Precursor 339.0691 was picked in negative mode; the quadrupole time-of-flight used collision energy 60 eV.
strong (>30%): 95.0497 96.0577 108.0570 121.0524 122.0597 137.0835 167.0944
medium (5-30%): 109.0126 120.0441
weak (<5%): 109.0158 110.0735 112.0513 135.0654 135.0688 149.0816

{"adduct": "[M-H]-", "formula": "C14H17ClN4O2S", "fragments": "137.0835 C6H9N4-, 122.0597 C7H8NO-, 121.0524 C5H5N4-, 108.0570 C5H6N3-, 95.0497 C6H7O-", "smiles": "Cc1n[nH]c(C2CN(C(=O)CCc3ccc(Cl)s3)CCO2)n1"}
